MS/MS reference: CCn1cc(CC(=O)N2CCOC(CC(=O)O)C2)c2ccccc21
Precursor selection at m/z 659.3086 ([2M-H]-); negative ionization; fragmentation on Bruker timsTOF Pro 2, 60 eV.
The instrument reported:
144.0666(100) C6H10NO3-, 155.0335(5) C7H7O4-, 184.0779(15) C12H10NO-, 202.0858(87), 329.1512(29) C18H21N2O4-
